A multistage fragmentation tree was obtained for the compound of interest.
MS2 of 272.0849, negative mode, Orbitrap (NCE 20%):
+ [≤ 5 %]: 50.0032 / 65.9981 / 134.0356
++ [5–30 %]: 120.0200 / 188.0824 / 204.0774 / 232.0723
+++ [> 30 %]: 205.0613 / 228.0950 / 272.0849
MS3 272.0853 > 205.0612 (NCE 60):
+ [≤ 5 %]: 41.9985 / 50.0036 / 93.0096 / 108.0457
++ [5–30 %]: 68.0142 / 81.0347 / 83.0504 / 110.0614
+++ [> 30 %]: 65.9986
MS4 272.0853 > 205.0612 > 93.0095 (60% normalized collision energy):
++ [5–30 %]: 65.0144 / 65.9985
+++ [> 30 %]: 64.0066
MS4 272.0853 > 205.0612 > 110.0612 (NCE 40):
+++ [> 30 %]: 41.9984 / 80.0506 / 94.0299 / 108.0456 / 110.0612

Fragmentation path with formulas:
C11H12F2N3O3- -(CH3F2N)-> C10H9N2O3- -(C6H8O2)-> C4HN2O-
C11H12F2N3O3- -(CH3F2N)-> C10H9N2O3- -(C4HNO2)-> C6H8NO-
Selected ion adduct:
[M-H]-
Elemental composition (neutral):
C11H13F2N3O3
Translate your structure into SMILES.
O=C(O)C1CCCN(C(=O)c2cnn(C(F)F)c2)C1
